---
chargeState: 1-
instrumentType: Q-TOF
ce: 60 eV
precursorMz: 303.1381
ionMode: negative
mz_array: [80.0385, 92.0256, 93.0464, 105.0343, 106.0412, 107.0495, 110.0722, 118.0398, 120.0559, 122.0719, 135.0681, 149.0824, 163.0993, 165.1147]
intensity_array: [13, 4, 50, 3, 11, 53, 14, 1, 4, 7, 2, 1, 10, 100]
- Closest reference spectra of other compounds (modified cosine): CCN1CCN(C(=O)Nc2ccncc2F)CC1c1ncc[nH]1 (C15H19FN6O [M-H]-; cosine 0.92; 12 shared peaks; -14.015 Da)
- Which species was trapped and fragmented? [M-H]-
- Proposed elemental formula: C14H17FN6O
- Notes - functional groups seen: tertiary amine, urea, pyridine, piperazine, imidazole, aryl fluoride
- Structure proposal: Fc1cnccc1NC(=O)N1CCN(C)C(c2ncc[nH]2)C1
- Proposed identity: N-(3-fluoropyridin-4-yl)-3-(1H-imidazol-2-yl)-4-methylpiperazine-1-carboxamide
